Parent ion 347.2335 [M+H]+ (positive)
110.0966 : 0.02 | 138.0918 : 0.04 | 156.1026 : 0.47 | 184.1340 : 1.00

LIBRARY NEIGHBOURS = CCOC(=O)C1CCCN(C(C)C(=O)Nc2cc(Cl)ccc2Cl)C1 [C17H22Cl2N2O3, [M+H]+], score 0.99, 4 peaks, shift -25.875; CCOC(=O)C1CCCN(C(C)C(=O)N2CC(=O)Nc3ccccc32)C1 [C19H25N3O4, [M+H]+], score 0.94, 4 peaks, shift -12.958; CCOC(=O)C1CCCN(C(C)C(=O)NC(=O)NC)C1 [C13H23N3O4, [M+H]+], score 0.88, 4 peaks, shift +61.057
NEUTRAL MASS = 346.2256
FORMULA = C20H30N2O3
RDBE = 7
SMILES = C1(C(=O)OCC)CCN(C(C)C(=O)Nc2ccc(C(C)C)cc2)CC1
INSTRUMENT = Bruker timsTOF Pro 2
COLLISION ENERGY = 40 eV
CCS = 198.6
